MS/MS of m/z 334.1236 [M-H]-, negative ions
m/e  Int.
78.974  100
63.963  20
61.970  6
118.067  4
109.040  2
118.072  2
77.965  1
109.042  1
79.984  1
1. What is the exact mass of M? 335.1304
2. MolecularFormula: C16H21N3O3S
3. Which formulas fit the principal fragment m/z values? 78.974 HNO2S-; 63.963 O2S-; 61.970 NOS-
4. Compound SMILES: CC(C)n1cccc1C(=O)NCc1ccc(CS(N)(=O)=O)cc1
5. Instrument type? Bruker timsTOF Pro 2
6. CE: 60 eV
7. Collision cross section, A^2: 178.0
